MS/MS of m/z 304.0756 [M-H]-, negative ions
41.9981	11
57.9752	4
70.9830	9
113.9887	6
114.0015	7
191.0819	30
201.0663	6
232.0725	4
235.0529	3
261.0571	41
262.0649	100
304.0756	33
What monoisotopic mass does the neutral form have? 305.0834
Give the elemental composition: C14H15N3O3S
Which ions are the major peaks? 262.0649 C12H12N3O2S-; 201.0663 C11H9N2O2-; 41.9981 CNO-
Give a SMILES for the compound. n1[nH]c(SCC(C)=O)nc(=O)c1Cc1ccc(OC)cc1
Which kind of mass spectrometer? Orbitrap ID-X
Collision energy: NCE 30
